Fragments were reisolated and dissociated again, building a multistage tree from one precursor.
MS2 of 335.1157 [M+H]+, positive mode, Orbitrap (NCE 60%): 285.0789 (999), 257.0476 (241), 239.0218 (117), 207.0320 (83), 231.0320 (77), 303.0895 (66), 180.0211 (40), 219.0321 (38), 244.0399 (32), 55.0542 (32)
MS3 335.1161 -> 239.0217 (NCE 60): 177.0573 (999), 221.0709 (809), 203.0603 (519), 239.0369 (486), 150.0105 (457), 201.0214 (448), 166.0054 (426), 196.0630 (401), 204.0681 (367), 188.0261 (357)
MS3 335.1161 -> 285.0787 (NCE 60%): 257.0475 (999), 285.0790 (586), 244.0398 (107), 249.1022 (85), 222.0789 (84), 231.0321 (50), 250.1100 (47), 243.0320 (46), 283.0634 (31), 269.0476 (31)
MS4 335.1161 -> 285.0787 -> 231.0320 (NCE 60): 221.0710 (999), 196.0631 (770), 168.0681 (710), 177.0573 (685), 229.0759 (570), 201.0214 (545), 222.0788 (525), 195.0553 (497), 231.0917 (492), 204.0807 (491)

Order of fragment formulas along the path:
C17H20ClN2O3+ -(C7H12)-> C10H8ClN2O3+
C17H20ClN2O3+ -(CH6O2)-> C16H14ClN2O+ -(C4H6)-> C12H8ClN2O+
- Give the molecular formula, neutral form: C17H19ClN2O3
- Predicted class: Quinolines and derivatives / Quinolones and derivatives
- Can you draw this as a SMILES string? COC(=O)c1c(NC2CCCCC2)c2cccc(Cl)c2[nH]c1=O
- What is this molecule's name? METHYL 8-CHLORO-4-(CYCLOHEXYLAMINO)-2-OXO-1,2-DIHYDROQUINOLINE-3-CARBOXYLATE
